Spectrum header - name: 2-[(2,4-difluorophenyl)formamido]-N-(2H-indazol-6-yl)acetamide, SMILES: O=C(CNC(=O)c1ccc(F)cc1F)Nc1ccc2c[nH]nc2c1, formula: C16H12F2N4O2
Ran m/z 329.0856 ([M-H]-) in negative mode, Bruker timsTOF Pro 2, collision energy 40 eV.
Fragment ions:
s over 30%: m/z 132.057 [C7H6N3-] 215.059 [C10H7N4O2-] 93.015 [C6H2F-] 158.036 [C8H4N3O-] 113.021 [C6H3F2-]
m 5 to 30%: m/z 152.031 [C8H4F2N-] 120.025 [C7H3FN-] 104.051 150.036 [C8H5FNO-] 187.062 [C9H7N4O-] 172.051 [C9H6N3O-] 196.022 [C9H4F2NO2-] 142.041 [C8H4N3-] 144.056 [C8H6N3-] 170.036 [C9H4N3O-]
w up to 5%: m/z 148.020 [C8H3FNO-]
